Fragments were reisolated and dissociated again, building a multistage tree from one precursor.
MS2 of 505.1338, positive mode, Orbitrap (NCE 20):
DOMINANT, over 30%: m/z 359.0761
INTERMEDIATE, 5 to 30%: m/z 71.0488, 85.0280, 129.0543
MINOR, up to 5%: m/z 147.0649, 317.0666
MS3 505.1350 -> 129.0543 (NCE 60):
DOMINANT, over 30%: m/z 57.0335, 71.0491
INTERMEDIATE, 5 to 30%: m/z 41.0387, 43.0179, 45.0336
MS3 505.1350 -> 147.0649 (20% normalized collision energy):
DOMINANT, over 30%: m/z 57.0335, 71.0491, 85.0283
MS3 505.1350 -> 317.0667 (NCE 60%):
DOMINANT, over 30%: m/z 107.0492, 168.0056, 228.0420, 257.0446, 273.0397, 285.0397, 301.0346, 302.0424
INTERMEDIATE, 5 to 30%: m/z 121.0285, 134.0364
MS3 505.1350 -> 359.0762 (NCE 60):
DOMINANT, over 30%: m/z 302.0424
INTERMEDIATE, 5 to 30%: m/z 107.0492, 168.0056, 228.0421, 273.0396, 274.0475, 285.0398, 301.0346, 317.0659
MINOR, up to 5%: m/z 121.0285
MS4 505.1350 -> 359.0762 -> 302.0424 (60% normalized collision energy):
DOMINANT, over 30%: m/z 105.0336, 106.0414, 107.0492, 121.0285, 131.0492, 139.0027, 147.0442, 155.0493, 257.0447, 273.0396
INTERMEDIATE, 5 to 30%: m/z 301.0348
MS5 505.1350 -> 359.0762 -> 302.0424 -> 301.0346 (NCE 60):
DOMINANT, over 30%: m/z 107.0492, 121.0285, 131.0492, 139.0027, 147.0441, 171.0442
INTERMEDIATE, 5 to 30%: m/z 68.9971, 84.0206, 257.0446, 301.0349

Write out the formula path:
C24H25O12+ -(C18H16O9)-> C6H9O3+
C24H25O12+ -(C18H14O8)-> C6H11O4+
C24H25O12+ -(C8H12O5)-> C16H13O7+
C24H25O12+ -(C6H10O4)-> C18H15O8+ -(C3H5O)-> C15H10O7+ -(H)-> C15H9O7+
Adduct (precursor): [M+H]+. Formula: C24H24O12. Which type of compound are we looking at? Phenylpropanoids and polyketides > Flavonoids > Flavonoid glycosides. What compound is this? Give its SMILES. COc1cc(O)c2c(=O)c(OC3OC(C)C(O)C(O)C3O)c(-c3ccc(O)cc3)oc2c1OC(C)=O.
